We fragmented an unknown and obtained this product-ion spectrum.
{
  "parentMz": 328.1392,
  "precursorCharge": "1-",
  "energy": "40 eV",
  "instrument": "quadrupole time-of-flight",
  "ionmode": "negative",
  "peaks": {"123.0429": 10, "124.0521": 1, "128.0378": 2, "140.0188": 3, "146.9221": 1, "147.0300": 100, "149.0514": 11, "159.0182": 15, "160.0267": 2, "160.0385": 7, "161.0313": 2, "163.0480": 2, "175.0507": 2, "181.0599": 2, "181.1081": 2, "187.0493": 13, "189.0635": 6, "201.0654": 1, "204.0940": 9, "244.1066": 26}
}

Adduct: [M-H]-
Formula: C14H18F3N5O
Smiles: Cc1noc(C2CN(Cc3ccc(C(F)(F)F)[nH]3)CCN2C)n1
